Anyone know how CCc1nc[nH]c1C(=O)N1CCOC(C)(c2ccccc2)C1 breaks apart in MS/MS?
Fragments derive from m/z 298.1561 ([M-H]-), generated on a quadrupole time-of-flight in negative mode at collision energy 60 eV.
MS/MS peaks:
mz 80.037, int 480 / mz 93.045, int 119 / mz 95.061, int 999 / mz 120.057, int 23 / mz 131.049, int 49 / mz 133.063, int 81 /
mz 142.064, int 35 / mz 148.052, int 24
CCS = 184.7
